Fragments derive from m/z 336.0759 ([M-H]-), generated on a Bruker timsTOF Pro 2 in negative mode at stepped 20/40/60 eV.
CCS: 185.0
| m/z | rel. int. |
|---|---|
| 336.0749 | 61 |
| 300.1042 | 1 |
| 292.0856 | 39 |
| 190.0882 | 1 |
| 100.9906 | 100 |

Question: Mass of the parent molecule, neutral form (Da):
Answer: 337.0829
Question: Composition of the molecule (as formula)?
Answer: C15H16ClN3O4
Question: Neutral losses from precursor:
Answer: CO2 (carbon dioxide) to 292.0856
Question: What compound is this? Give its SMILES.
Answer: O=C(O)C1CCCCN1C(=O)c1ccc(Cn2cc(Cl)cn2)o1
